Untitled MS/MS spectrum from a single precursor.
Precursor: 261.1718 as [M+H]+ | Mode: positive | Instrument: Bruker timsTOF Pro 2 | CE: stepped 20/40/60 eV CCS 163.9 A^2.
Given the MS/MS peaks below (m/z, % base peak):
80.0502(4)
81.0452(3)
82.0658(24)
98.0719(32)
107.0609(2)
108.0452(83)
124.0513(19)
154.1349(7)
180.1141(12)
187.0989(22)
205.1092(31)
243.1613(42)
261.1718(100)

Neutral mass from [M+H]+: 261.1718 - 1.0073 = 260.1645 Da.
Formula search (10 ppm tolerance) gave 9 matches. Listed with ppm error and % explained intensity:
C11H21FN4O2 -1.3 ppm, 40%
C14H20N4O +3.1 ppm, 100%
C13H24O5 +8.3 ppm, 15%
C7H17FN10 +9.1 ppm, 31%
C11H24N4OS -9.8 ppm, 25%
Most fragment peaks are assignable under C14H20N4O, so it is kept (+3.1 ppm, RDBE 7).
Breaking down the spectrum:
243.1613 C14H19N4+, loss of water (H2O)
205.1092 C10H13N4O+, loss of C4H8
187.0989 C10H11N4+, loss of C4H10O
180.1141 C9H14N3O+, loss of C5H7N
154.1349 C8H16N3+, loss of C6H5NO
124.0513 C5H6N3O+, loss of C9H15N
108.0452 C6H6NO+, loss of C8H15N3
98.0719 C4H8N3+, loss of C10H13NO
82.0658 C5H8N+, loss of C9H13N3O
Substructures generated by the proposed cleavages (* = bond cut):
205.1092 *n1nc(NC(=O)c2cc[nH]c2C)cc1C
180.1141 *C(=O)Nc1cc(C)n(C(C)CC)n1
154.1349 *Nc1cc(C)n(C(C)CC)n1
124.0513 *C(=O)Nc1cc(C)n(*)n1
Which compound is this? N-[1-(butan-2-yl)-5-methyl-1H-pyrazol-3-yl]-2-methyl-1H-pyrrole-3-carboxamide, C14H20N4O, SMILES CCC(C)n1nc(NC(=O)c2cc[nH]c2C)cc1C.
